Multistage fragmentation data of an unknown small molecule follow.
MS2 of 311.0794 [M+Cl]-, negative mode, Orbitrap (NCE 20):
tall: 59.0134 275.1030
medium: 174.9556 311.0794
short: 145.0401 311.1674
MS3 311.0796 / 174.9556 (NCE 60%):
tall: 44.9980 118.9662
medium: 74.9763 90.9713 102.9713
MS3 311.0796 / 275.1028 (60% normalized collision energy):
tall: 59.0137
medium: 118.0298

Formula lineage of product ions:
C14H16ClN2O4-, minus ClH gives C14H15N2O4-
Formula: C14H16N2O4
Smiles: CC(=O)N(O)C1c2cc(C#N)ccc2OC(C)(C)C1O
